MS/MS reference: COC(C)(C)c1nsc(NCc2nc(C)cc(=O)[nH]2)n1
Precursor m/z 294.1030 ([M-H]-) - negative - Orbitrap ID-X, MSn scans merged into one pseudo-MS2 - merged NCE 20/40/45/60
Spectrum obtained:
dominant, 30-100%: 163.0619, 109.0404 [C5H5N2O-], 294.1013 [C12H16N5O2S-], 41.9982 [CNO-]
intermediate, 5-30%: 120.0565 [C6H6N3-], 79.0173
minor, 0-5%: 153.0124 [C6H5N2OS-], 41.0030, 136.0512 [C6H6N3O-], 41.0142
